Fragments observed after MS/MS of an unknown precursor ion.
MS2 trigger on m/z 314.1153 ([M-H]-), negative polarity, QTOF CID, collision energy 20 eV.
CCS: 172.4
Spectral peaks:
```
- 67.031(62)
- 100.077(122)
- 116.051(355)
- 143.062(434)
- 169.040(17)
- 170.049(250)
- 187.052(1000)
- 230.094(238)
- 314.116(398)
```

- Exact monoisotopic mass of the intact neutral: 315.1219
- List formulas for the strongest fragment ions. 230.094 C12H12N3O2-; 170.049 C10H6N2O-; 143.062 C9H7N2-; 116.051 C8H6N-; 100.077 C5H10NO-
- Based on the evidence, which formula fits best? C16H17N3O4
- Can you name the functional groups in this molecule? carboxylic acid, amide, benzene ring, morpholine, pyrazole
- SMILES: O=C(O)CC1CN(C(=O)c2ccccc2-n2cccn2)CCO1
